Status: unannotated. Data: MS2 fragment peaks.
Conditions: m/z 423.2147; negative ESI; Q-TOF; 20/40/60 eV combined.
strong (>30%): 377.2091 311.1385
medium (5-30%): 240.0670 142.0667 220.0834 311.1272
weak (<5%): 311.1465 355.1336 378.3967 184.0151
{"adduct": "[M+HCOO]-", "formula": "C21H26N6O", "smiles": "N1(C(=O)NC(C)c2ccc(-n3cccn3)cc2)CCC(c2ccnn2C)CC1"}
